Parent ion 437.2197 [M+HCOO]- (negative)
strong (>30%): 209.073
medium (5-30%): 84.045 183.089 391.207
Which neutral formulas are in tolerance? C16H33F4N2O2P (-0.2 ppm), C23H28N4O2 (+0.7 ppm), C20H37FO2S2 (-1.0 ppm), C21H27F3N4 (+6.9 ppm); 55 CHNOPSFCl formulas within 10 ppm. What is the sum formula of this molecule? C23H28N4O2. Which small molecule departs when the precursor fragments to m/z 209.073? C11H20N2O3. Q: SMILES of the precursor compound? O=C(NCc1cccc(-c2cccnc2)c1)N1CCCC(N2CCCC2=O)CC1. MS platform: Bruker timsTOF Pro 2. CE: 40 eV. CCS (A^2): 211.6.
